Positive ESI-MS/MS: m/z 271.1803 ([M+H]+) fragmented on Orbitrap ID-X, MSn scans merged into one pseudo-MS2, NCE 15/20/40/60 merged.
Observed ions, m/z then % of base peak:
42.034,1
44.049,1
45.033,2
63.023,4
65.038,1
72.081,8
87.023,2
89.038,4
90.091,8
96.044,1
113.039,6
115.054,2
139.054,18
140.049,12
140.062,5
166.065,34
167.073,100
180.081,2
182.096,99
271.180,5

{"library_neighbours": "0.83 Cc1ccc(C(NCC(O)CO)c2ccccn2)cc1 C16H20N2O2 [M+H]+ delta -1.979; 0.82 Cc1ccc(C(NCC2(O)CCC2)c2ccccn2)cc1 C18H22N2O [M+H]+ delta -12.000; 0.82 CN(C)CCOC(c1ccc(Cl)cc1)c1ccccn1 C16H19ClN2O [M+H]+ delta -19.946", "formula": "C17H22N2O", "class": "Benzenoids > Benzene and substituted derivatives > Benzylethers", "name": "UNII-WC177DTO9Q", "smiles": "CN(C)CCOC(C)(c1ccccc1)c1ccccn1"}
